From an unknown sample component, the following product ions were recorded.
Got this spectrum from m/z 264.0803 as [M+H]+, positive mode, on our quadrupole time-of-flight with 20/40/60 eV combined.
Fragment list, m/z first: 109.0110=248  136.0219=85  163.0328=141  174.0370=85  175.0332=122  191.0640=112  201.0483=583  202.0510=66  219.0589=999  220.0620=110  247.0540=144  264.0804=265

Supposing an [M+H]+ ion, M works out to 264.0803 - 1.0073 = 263.0730 Da.
Mass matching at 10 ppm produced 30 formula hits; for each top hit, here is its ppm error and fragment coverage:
C6H12F3N3O5 +0.5 ppm, 78%
C12H13N3O2S +0.7 ppm, 90%
C11H15ClFNO3 +2.2 ppm, 73%
Preferred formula C12H13N3O2S -- +0.7 ppm, RDBE 8, strongest fragment support.
Sub-formulas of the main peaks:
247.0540 C12H11N2O2S+, loss of ammonia (H3N)
219.0589 C11H11N2OS+, loss of formamide (or NH3 + CO) (CH3NO)
201.0483 C11H9N2S+, loss of CH5NO2
191.0640 C10H11N2S+, loss of C2H3NO2
175.0332 C9H7N2S+, loss of C3H7NO2
163.0328 C8H7N2S+, loss of C4H7NO2
136.0219 C7H6NS+, loss of C5H8N2O2
Structural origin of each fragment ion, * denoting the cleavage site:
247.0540 *C(=O)C1CC(O)CN1c1nc2ccccc2s1
219.0589 *C1CC(O)CN1c1nc2ccccc2s1
201.0483 *C1CC(*)N(c2nc3ccccc3s2)C1
163.0328 *CN(*)c1nc2ccccc2s1
The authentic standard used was (2S,4R)-1-(1,3-benzothiazol-2-yl)-4-hydroxypyrrolidine-2-carboxamide, C12H13N3O2S, SMILES NC(=O)C1CC(O)CN1c1nc2ccccc2s1.
